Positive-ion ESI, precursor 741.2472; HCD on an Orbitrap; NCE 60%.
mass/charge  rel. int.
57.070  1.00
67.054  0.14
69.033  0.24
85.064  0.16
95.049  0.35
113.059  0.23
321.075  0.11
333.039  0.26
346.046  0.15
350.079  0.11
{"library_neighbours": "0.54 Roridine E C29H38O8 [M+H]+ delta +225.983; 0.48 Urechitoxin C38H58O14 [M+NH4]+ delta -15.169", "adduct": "[M+NH4]+", "formula": "C34H36F3NO13", "fragments": "321.075 C19H13O5+; 113.059 C6H9O2+; 95.049 C6H7O+; 85.064 C5H9O+; 69.033 C4H5O+; 67.054 C5H7+; 57.070 C4H9+", "diagnostic_ions": "57.070 = butyl cation", "class": "Phenylpropanoids and polyketides > Anthracyclines", "groups": "ester; amide; ketone; phenol; alcohol; methoxy; benzene ring", "name": "Valrubicin", "smiles": "CCCCC(=O)OCC(=O)C1(O)Cc2c(O)c3c(c(O)c2C(OC2CC(NC(=O)C(F)(F)F)C(O)C(C)O2)C1)C(=O)c1c(OC)cccc1C3=O"}
